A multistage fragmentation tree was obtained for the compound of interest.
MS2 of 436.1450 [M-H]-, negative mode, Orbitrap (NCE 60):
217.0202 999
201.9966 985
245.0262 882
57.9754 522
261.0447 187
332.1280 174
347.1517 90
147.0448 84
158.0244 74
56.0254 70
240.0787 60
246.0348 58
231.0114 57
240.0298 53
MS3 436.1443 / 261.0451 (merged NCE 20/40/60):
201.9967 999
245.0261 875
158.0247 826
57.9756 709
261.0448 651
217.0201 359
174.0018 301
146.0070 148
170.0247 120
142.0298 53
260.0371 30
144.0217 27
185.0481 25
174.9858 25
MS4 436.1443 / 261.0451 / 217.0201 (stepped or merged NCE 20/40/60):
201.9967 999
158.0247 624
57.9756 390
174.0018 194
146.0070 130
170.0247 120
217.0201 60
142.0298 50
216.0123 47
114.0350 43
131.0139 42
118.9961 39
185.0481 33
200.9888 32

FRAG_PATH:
C22H22N5O3S-, minus C11H13NO gives C11H9N4O2S-, minus C2H4O gives C9H5N4OS-
formula: C22H23N5O3S
smiles: COc1cccc2cc(-c3nnc(SCC(=O)Nc4ccccc4C(C)C)n3N)oc12
